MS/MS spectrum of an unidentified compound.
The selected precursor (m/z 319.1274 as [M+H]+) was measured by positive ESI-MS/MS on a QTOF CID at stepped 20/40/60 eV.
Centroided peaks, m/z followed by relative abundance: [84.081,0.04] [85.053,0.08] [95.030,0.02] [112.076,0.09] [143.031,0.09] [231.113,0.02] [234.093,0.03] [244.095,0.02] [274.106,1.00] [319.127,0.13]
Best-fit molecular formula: C14H17F3N2O3
Molecular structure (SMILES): c1ccc(OCCN2CCOCC2C(N)=O)c(C(F)(F)F)c1
Title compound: 4-{2-[2-(trifluoromethyl)phenoxy]ethyl}morpholine-3-carboxamide
